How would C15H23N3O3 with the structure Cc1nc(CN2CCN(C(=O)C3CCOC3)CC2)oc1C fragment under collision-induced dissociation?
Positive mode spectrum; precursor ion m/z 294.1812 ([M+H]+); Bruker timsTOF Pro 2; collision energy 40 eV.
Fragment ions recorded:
```
> [69.0338,5]
> [87.0920,9]
> [99.0920,29]
> [110.0603,100]
> [127.0871,30]
> [142.0867,6]
> [168.1017,4]
> [197.1293,19]
```
